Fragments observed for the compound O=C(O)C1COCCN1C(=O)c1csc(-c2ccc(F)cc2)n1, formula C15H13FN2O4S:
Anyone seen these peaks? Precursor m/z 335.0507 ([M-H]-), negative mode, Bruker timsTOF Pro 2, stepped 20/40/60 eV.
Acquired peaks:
major, > 30 %: 178.013 [C9H5FNS-], 222.003, 291.061 [C14H12FN2O2S-]. moderate, 5–30 %: 335.050 [C15H12FN2O4S-]. minor, ≤ 5 %: 170.028, 204.029, 261.049 [C13H10FN2OS-].
CCS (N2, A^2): 180.8
